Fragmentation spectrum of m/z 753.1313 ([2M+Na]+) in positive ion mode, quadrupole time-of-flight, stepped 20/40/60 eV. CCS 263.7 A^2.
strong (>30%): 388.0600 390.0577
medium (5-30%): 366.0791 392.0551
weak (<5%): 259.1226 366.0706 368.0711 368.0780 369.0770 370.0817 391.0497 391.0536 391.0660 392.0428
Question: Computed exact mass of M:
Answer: 365.0698
Question: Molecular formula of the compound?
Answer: C17H17Cl2N3O2
